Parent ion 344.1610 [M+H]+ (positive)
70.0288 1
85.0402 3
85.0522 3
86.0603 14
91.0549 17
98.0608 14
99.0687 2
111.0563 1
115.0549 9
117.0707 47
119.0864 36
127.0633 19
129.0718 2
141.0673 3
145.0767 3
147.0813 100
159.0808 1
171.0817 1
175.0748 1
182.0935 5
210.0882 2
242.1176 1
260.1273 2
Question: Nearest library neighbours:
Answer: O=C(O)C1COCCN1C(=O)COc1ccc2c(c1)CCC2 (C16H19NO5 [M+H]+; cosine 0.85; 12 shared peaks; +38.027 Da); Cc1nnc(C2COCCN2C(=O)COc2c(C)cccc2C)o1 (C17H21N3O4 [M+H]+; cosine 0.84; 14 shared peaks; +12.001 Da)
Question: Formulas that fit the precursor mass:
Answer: C18H27ClFNS (+0.1 ppm), C18H21N3O4 (+1.5 ppm), C14H28F2NO2PS (-2.7 ppm), C18H21F4NO (-6.4 ppm), C21H23ClFN (+10.0 ppm); 52 CHNOPSFCl formulas within 10 ppm
Question: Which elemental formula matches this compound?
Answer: C18H21N3O4
Question: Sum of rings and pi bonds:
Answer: 10
Question: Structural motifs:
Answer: amide, benzene ring, morpholine
Question: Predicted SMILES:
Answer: c12cc(OCC(=O)N3CCOCC3c3nnc(C)o3)ccc1CCC2
Question: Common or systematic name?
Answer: 2-(2,3-dihydro-1H-inden-5-yloxy)-1-[3-(5-methyl-1,3,4-oxadiazol-2-yl)morpholin-4-yl]ethan-1-one
Question: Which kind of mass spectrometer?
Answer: Bruker timsTOF Pro 2
Question: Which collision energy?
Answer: 40 eV
Question: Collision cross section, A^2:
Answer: 174.3
